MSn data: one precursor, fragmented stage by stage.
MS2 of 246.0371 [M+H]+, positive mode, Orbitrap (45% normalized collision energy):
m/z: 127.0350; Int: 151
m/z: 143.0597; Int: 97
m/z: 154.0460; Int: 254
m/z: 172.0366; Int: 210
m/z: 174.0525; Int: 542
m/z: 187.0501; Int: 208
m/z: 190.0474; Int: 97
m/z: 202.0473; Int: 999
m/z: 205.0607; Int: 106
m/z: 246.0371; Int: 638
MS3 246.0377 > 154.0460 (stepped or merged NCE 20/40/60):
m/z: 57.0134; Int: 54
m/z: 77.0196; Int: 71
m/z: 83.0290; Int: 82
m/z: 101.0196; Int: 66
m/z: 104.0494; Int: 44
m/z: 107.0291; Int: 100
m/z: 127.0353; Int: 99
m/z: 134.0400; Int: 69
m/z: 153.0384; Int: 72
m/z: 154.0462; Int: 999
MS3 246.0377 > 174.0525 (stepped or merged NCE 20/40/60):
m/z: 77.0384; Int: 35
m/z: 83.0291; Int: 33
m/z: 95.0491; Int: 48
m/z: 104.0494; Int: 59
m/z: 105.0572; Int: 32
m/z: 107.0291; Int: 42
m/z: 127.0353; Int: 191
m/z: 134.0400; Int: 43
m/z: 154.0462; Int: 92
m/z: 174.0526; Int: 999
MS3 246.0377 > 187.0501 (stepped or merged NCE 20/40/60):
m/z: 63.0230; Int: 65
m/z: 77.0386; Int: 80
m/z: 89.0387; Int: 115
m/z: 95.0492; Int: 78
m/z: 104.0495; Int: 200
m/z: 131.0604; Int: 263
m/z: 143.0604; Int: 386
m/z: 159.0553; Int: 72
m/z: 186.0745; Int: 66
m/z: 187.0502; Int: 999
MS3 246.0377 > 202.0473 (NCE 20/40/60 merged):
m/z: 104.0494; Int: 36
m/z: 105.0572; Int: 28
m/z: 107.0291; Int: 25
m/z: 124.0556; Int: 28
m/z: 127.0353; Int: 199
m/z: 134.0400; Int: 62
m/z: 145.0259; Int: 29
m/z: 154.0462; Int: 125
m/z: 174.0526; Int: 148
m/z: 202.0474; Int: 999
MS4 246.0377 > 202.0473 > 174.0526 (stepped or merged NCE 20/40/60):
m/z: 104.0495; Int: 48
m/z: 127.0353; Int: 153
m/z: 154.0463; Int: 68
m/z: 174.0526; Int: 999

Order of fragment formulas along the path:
C10H7F3NO3+ -(C2HFO3)-> C8H6F2N+
C10H7F3NO3+ -(C2O3)-> C8H7F3N+
C10H7F3NO3+ -(CO2)-> C9H7F3NO+ -(CO)-> C8H7F3N+
{"formula": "C10H6F3NO3", "smiles": "Cc1cc(C(F)(F)F)c2cc(C(=O)O)oc2n1"}
